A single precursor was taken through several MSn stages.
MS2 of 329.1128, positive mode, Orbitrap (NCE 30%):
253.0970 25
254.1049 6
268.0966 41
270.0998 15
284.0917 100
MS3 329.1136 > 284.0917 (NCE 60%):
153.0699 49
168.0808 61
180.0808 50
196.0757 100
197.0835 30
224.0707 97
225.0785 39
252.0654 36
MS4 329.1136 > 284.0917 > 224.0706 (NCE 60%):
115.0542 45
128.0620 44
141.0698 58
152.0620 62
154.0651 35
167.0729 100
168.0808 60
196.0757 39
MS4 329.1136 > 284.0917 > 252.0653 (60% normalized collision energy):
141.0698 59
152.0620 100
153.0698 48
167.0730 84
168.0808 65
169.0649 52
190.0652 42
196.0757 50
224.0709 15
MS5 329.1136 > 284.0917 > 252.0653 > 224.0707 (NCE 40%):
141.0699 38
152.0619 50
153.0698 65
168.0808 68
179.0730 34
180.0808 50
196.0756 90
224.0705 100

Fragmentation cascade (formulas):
C17H17N2O5+ -(CH3NO)-> C16H14NO4+ -(C2H4O2)-> C14H10NO2+
C17H17N2O5+ -(CH3NO)-> C16H14NO4+ -(CH4O)-> C15H10NO3+ -(CO)-> C14H10NO2+
1. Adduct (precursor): [M+H-H2O]+
2. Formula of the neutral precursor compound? C17H18N2O6
3. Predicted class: Pyridines and derivatives / Hydropyridines
4. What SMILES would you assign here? COC(=O)C1=C(C)NC(C)=C(C(=O)OC)C1c1ccccc1[N+](=O)[O-]
5. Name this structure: nifedipine
